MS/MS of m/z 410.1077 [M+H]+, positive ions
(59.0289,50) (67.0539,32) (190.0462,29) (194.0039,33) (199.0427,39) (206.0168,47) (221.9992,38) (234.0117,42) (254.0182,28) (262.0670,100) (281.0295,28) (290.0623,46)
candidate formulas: C19H18ClF2N3O3 (-0.1 ppm), C18H19NO10 (-1.2 ppm), C14H15F4N5O5 (-1.2 ppm), C13H16N9O5P (-1.9 ppm), C14H22Cl2FN7S (-3.5 ppm); 95 CHNOPSFCl formulas within 5 ppm
formula: C19H18ClF2N3O3
fragments: 290.0623 C15H10F2NO3+, 234.0117 C12H6ClFNO+, 59.0289 C3H4F+
class: Quinoline carboxylic acids
smiles: NC1CN(c2c(F)cc3c(=O)c(C(=O)O)cn(C4CC4F)c3c2Cl)CC12CC2
name: Sitafloxacin
instrument: Orbitrap ID-X
collision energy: NCE 60%
